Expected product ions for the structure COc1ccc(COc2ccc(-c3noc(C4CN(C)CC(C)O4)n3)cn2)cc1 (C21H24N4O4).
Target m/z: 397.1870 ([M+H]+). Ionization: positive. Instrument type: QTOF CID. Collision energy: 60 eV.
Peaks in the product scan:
70.066 4 C4H8N+
77.039 7 C6H5+
78.047 4 C6H6+
84.082 2 C5H10N+
86.097 47 C5H12N+
91.055 8 C7H7+
96.082 3 C6H10N+
114.092 28 C6H12NO+
121.066 100 C8H9O+
